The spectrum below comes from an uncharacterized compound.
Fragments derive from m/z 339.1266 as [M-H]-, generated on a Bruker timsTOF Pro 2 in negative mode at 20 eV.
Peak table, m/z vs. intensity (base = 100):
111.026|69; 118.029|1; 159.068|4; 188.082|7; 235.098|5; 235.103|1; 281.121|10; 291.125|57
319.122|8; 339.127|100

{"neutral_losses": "FH (hydrogen fluoride) to 319.122", "formula": "C18H17FN4O2", "smiles": "CCn1cnnc1-c1ccccc1NC(=O)COc1ccccc1F"}
